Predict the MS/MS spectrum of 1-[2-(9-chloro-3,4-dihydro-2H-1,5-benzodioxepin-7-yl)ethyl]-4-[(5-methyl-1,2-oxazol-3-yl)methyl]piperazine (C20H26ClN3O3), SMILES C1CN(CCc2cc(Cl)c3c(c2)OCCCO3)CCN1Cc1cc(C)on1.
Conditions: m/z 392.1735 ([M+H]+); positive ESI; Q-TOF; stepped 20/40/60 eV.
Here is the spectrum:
* 97.077 -> 2;
* 98.085 -> 11;
* 111.093 -> 5;
* 125.016 -> 6;
* 153.011 -> 4;
* 183.022 -> 7;
* 194.130 -> 7;
* 211.053 -> 15;
* 266.095 -> 3;
* 309.138 -> 19;
* 392.176 -> 100
Ion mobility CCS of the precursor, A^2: 187.8
